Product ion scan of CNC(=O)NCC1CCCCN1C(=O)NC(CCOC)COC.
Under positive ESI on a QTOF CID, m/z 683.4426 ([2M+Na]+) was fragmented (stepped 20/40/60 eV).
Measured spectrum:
353.216 100 C15H30N4NaO4+
194.127 10 C8H17N3NaO+
CCS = 260.2
